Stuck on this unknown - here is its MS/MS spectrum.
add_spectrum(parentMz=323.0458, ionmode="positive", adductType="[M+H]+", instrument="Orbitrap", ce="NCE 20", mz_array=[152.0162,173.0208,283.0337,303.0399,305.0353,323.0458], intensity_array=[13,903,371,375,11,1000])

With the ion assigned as [M+H]+, the free molecule has mass 323.0458 - 1.0073 = 322.0385.
55 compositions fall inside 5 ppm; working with C15H9F3N2OS (-0.8 ppm; RDBE 11).
Going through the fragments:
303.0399 C15H9F2N2OS+, loss of hydrogen fluoride (FH)
283.0337 C15H8FN2OS+, loss of F2H2
173.0208 C8H4F3O+, loss of C7H6N2S
Annotated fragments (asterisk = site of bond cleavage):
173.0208 *C(=O)c1ccccc1C(F)(F)F
Record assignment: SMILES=O=C(Nc1nc2ccccc2s1)c1ccccc1C(F)(F)F; formula=C15H9F3N2OS
